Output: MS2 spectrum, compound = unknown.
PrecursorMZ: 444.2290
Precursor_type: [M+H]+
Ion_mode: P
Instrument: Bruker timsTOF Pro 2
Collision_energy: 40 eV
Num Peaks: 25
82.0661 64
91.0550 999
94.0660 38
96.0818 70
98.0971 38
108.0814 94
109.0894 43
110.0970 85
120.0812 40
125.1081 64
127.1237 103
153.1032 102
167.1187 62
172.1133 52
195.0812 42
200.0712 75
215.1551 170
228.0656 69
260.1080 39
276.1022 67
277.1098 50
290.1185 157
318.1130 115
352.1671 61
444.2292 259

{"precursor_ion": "C27H30N3O3+", "fragments": "318.1130 C20H16NO3+, 215.1551 C14H19N2+, 200.0712 C12H10NO2+, 153.1032 C8H13N2O+, 127.1237 C7H15N2+, 110.0970 C7H12N+, 108.0814 C7H10N+, 91.0550 C7H7+", "diagnostic_ions": "91.0550 = benzyl/tropylium", "formula": "C27H29N3O3", "rdbe": "15", "groups": "amide, tertiary amine, benzene ring, pyridine, pyrrolidine", "smiles": "O=C(COc1ccc(Oc2ccccn2)cc1)N1CCC2(CCN(Cc3ccccc3)C2)C1"}
